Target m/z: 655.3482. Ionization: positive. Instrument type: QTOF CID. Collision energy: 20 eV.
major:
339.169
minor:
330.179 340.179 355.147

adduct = [2M+Na]+
neutral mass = 316.1787
formula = C18H24N2O3
precursor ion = C36H48N4NaO6+
fragments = 339.169 C18H24N2NaO3+
rdbe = 8
